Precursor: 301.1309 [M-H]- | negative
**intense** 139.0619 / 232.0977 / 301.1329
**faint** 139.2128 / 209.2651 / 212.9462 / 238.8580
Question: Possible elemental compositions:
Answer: C15H18N4O3 (+0.9 ppm), C11H23FO8 (+1.6 ppm), C11H22F3N2O2P (+3.6 ppm), C14H22O7 (+5.4 ppm), C15H23FO3S (+9.9 ppm); 34 CHNOPSFCl formulas within 10 ppm
Question: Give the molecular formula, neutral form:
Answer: C15H18N4O3
Question: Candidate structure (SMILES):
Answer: COc1cccc2c1OCC(NC(=O)Nc1cnn(C)c1)C2
Question: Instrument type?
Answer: Bruker timsTOF Pro 2
Question: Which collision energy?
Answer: 20 eV
Question: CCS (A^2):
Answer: 175.0
